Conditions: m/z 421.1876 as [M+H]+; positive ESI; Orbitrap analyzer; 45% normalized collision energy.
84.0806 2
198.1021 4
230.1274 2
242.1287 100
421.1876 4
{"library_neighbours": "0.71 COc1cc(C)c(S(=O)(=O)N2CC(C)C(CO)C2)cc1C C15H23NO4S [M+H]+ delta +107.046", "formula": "C23H24N4O4", "smiles": "O=C(Cn1cc(-c2ccccc2)c(N2CCOCC2)n1)Nc1ccc2c(c1)OCCO2"}
